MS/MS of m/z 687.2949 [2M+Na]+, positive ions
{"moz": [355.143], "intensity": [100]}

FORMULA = C18H21FN2O3
RDBE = 9
INSTRUMENT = Bruker timsTOF Pro 2
COLLISION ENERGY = 20 eV
CCS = 254.2
